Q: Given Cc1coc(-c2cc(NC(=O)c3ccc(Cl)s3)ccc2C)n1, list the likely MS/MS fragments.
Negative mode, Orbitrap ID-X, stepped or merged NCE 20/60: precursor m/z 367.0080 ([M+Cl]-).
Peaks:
30-100%: 80.9804 [C4HS-] / 116.9571 [C4H2ClS-] / 331.0314 [C16H12ClN2O2S-]
0-5%: 330.9853
